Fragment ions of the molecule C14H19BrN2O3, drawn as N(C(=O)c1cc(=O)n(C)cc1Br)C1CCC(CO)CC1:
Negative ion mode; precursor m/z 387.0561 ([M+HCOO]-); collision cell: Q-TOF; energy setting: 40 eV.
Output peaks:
strong (>30%): 78.9181 185.9551
medium (5-30%): 154.0858 238.0621
